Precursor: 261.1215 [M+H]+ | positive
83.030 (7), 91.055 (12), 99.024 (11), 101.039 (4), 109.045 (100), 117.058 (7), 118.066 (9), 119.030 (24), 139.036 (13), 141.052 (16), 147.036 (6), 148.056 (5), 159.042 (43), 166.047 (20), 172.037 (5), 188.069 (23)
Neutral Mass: 260.1136
Formula: C12H15F3N2O
Fragments: 188.069 C9H9F3N+, 159.042 C8H6F3+, 139.036 C8H5F2+, 119.030 C8H4F+, 91.055 C7H7+
Groups: amide; aniline nitrogen; benzene ring; trifluoromethyl
Smiles: c1cc(NCC(=O)NCC)c(C)c(C(F)(F)F)c1
Instrument: Bruker timsTOF Pro 2
Collision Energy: 60 eV
Ccs: 157.3
